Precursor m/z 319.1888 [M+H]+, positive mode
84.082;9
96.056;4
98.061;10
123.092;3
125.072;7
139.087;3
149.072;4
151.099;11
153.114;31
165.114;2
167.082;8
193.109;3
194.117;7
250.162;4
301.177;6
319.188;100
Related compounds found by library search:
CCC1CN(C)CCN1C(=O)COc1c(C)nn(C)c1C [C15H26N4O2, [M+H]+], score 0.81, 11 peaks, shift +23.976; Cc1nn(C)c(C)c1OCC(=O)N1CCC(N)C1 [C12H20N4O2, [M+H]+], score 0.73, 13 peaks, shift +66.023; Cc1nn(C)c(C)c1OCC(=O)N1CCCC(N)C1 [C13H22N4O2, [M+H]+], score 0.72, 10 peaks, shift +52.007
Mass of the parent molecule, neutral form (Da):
318.1804
Candidate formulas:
C15H22N6O2 (+3.5 ppm), C9H24F2N6O4 (-3.7 ppm), C12H26ClF3N4 (+5.4 ppm), C14H26N2O6 (+7.7 ppm), C16H27FO5 (-8.6 ppm); 24 CHNOPSFCl formulas within 10 ppm
So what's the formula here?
C15H22N6O2
Q: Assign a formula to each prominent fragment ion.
153.114 C7H13N4+, 151.099 C7H11N4+, 98.061 C5H8NO+
Informative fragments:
84.082 = tetrahydropyridinium (piperidine type)
Compound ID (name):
1-[2-(1H-1,2,4-triazol-3-yl)piperidin-1-yl]-2-[(1,3,5-trimethyl-1H-pyrazol-4-yl)oxy]ethan-1-one
Best-matching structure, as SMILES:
Cc1nn(C)c(C)c1OCC(=O)N1CCCCC1c1nc[nH]n1
Instrument:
Bruker timsTOF Pro 2
Energy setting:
20 eV
